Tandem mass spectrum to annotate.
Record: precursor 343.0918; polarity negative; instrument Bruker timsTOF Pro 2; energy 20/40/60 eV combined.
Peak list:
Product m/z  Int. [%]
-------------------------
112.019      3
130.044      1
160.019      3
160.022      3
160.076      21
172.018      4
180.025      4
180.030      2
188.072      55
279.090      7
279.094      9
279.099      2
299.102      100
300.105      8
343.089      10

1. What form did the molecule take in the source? [M-H]-
2. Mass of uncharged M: 344.0984
3. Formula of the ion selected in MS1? C15H14F3N2O4-
4. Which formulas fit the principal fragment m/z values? 299.102 C14H14F3N2O2-; 279.094 C14H13F2N2O2-; 188.072 C11H10NO2-; 160.076 C10H10NO-
5. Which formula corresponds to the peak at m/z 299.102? C14H14F3N2O2-
6. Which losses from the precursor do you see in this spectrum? CO2 (carbon dioxide) to 299.102
7. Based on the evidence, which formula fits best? C15H15F3N2O4
8. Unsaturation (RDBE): 8
9. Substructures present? carboxylic acid, amide, lactam, benzene ring, trifluoromethyl
10. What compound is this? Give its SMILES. O=C(O)Cc1cccc(NC(=O)C2CC(=O)N(CC(F)(F)F)C2)c1
